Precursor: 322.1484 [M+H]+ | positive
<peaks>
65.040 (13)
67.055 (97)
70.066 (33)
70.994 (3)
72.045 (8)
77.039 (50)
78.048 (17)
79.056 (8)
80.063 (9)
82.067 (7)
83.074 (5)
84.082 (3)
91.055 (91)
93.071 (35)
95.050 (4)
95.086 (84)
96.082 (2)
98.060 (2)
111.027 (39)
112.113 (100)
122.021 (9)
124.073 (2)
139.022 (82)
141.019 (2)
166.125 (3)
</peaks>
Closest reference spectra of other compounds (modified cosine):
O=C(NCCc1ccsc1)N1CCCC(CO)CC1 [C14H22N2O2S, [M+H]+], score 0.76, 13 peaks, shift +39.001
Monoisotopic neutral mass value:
321.1399
Molecular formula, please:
C17H23NO3S
Exercise: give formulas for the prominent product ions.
139.022 C7H7OS+; 112.113 C7H14N+; 111.027 C6H7S+; 95.086 C7H11+; 93.071 C7H9+; 91.055 C7H7+; 77.039 C6H5+; 67.055 C5H7+
Any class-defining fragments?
77.039 = phenyl
Annotation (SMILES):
Cc1ccc(S(=O)(=O)CCC(=O)NC(C2CC2)C2CC2)cc1
Instrument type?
Bruker timsTOF Pro 2
Which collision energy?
60 eV
Collision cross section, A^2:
176.3
